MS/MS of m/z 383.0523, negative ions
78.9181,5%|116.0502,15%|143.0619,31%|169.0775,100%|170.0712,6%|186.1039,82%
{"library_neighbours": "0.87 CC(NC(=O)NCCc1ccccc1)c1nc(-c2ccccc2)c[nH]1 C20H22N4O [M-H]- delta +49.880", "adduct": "[M-H]-", "neutral_mass": "384.0586", "formula": "C18H17BrN4O", "fragments": "186.1039 C11H12N3-; 169.0775 C11H9N2-; 143.0619 C9H7N2-", "smiles": "CC(NC(=O)Nc1ccc(Br)cc1)c1nc(-c2ccccc2)c[nH]1", "name": "1-(4-bromophenyl)-3-[1-(4-phenyl-1H-imidazol-2-yl)ethyl]urea", "instrument": "Bruker timsTOF Pro 2", "collision_energy": "60 eV", "ccs": "186.1"}
